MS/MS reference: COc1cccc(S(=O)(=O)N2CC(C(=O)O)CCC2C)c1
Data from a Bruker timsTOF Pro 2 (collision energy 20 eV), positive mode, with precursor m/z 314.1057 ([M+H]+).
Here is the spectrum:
(268.1009,100)
(296.0959,15)
(200.0381,13)
(171.0119,8)
(314.1060,8)
(214.0537,6)
(107.0495,4)
(109.0652,3)
(128.0712,3)
CCS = 163.8
